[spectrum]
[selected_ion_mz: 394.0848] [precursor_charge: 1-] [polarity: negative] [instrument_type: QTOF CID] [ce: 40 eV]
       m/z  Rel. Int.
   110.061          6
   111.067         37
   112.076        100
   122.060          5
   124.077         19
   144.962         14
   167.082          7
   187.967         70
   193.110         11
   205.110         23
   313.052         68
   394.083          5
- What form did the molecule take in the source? [M-H]-
- Which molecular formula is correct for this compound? C17H19Cl2N5O2
- What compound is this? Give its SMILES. CN(Cc1nnc[nH]1)C(=O)C1CCCN(C(=O)c2ccc(Cl)c(Cl)c2)C1
